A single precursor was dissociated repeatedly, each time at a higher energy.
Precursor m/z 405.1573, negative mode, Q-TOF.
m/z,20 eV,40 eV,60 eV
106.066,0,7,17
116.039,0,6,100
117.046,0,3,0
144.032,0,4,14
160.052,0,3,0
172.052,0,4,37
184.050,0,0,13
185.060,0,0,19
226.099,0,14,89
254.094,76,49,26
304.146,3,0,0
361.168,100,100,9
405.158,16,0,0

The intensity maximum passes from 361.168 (C21H21N4O2-) at low energy to 116.039 (C7H4N2-) at high energy.
{"adduct": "[M-H]-", "fragments": "361.168 C21H21N4O2-; 254.094 C14H12N3O2-; 226.099 C13H12N3O-; 172.052 C9H6N3O-; 116.039 C7H4N2-; 106.066 C7H8N-", "formula": "C22H22N4O4", "smiles": "CN(C(=O)C1CCN(C(=O)c2ccc3[nH]nc(C(=O)O)c3c2)CC1)c1ccccc1", "name": "5-{4-[methyl(phenyl)carbamoyl]piperidine-1-carbonyl}-1H-indazole-3-carboxylic acid"}
